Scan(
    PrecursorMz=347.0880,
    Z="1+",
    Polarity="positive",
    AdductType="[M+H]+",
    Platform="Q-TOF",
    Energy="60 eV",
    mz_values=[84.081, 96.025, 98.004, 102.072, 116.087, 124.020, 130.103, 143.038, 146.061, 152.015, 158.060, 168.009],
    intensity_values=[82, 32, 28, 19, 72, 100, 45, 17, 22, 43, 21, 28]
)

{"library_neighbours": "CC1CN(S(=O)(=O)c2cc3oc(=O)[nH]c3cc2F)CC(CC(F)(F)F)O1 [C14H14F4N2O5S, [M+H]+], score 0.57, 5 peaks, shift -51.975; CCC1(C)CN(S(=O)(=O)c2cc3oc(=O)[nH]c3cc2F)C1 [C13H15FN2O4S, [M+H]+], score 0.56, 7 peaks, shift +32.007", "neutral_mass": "346.0799", "formula": "C14H16F2N2O4S", "smiles": "O=c1[nH]c2cc(F)c(S(=O)(=O)N3CCCC(CCF)C3)cc2o1"}
